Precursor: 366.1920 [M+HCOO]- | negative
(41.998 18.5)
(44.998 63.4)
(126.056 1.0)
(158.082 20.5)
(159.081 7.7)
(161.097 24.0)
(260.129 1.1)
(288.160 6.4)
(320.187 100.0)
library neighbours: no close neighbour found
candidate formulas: C16H29F2NOS (0.0 ppm), C18H27NO4 (-0.7 ppm), C11H27N7O2S (-2.8 ppm), C11H24F5N5 (-4.3 ppm); 10 CHNOPSFCl formulas within 5 ppm
formula: C18H27NO4
precursor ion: C19H28NO6-
diagnostic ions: 41.998 = cyanate
smiles: COCCC(C)(O)CNC(=O)C1(c2ccccc2)CCOCC1
instrument: Orbitrap ID-X, MSn scans merged into one pseudo-MS2
collision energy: NCE 15/20/40/60 merged
